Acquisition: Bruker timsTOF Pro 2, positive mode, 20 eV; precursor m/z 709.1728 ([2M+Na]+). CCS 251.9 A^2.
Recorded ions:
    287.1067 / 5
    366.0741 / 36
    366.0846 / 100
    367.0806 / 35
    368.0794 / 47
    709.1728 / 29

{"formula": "C15H21NO4S2", "precursor_ion": "C30H42N2NaO8S4+"}
